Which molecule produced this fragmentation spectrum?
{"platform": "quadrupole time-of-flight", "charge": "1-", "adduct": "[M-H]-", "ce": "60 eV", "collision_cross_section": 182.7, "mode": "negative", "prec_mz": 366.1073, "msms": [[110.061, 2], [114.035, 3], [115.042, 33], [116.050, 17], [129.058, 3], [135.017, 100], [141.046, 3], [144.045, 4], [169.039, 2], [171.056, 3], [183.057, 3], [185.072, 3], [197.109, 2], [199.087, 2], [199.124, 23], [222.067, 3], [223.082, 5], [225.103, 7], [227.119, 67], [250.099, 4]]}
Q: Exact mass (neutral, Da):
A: 367.1144
Q: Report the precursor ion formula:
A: C17H15F3N3O3-
Q: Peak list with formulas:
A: 250.099 C15H12N3O-; 225.103 C14H13N2O-; 222.067 C13H8N3O-; 144.045 C9H6NO-; 141.046 C9H5N2-; 135.017 C4H2F3N2-; 116.050 C8H6N-; 115.042 C8H5N-
Q: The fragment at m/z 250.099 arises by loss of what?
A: C2H3F3O2
Q: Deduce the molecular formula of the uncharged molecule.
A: C17H16F3N3O3
Q: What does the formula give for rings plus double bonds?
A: 10
Q: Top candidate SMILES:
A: FC(F)(F)c1ccn(-c2cccc(C(=O)N3CCCCC3C(=O)O)c2)n1
